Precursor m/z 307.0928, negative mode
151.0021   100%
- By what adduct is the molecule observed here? [M-H]-
- Monoisotopic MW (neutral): 308.0995
- Proposed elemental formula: C15H17FN2O2S
- Sum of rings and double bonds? 8
- SMILES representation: C(NC(=O)NCc1cc2cc(F)ccc2s1)C1(CO)CC1
- Instrument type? Bruker timsTOF Pro 2
- Collision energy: 60 eV
- CCS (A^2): 167.2
